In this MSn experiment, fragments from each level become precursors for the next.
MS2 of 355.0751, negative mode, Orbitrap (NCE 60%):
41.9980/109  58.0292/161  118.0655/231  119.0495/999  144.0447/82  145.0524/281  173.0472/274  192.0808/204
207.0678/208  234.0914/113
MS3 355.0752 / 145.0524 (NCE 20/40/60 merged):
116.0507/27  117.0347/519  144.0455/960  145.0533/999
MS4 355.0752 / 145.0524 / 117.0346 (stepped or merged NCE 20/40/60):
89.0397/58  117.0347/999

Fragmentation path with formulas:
C18H15N2O4S-, minus C9H8NO3S gives C9H7NO-, minus CH2N gives C8H5O-
Adduct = [M-H]-
Formula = C18H16N2O4S
Smiles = CC(=O)NS(=O)(=O)c1ccc(-c2c(-c3ccccc3)noc2C)cc1
